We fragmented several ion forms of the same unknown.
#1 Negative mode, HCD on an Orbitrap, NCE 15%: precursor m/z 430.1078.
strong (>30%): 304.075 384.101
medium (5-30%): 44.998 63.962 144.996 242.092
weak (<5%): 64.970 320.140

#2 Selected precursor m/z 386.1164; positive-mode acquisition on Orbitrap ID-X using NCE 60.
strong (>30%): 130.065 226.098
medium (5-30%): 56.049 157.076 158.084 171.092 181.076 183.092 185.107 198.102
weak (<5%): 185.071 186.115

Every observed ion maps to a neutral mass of 385.1096 from 430.1078 as [M+HCOO]-, 385.1091 from 386.1164 as [M+H]+.
Molecular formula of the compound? C19H19N3O4S
Major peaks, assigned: from the [M+HCOO]- precursor, 384.101 C19H18N3O4S-, 304.075 C14H14N3O3S-, 63.962 O2S-
Which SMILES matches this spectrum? Cn1nc(-c2ccccc2)cc1C(=O)N1CC(S(=O)(=O)Cc2ccco2)C1
